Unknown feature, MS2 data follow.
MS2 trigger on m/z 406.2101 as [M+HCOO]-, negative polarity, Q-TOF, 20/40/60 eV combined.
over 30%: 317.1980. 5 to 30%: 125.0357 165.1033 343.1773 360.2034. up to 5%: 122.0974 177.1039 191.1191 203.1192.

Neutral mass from [M+HCOO]-: 406.2101 - 44.9982 = 361.2119 Da.
We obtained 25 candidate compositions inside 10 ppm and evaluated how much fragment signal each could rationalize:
C18H27N5O3 +1.4 ppm, 100%
C16H24FN9 -5.5 ppm, 100%
C18H27F4N3 -6.1 ppm, 100%
Fragment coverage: C18H27N5O3 equals C16H24FN9. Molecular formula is C18H27N5O3 (+1.4 ppm, RDBE 8).
Reading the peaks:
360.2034 C18H26N5O3-, loss of formic acid from the adduct (CH2O2)
343.1773 C18H23N4O3-, loss of CH5NO2
317.1980 C17H25N4O2-, loss of C2H3NO3
191.1191 C11H15N2O-, loss of C8H13N3O4
165.1033 C9H13N2O-, loss of C10H15N3O4
125.0357 C5H5N2O2-, loss of C14H23N3O3
122.0974 C8H12N-, loss of C11H16N4O5
Rough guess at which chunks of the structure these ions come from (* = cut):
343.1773 *C(=O)NC1(C(=O)N(C)C2CN(C(=O)c3cc(CC(C)C)c[nH]3)C2)CC1
317.1980 *NC1(C(=O)N(C)C2CN(C(=O)c3cc(CC(C)C)c[nH]3)C2)CC1
165.1033 *N(*)C(=O)c1cc(CC(C)C)c[nH]1
125.0357 *C(=O)C1(NC(N)=O)CC1
Structure: CC(C)Cc1c[nH]c(C(=O)N2CC(N(C)C(=O)C3(NC(N)=O)CC3)C2)c1 (C18H27N5O3).
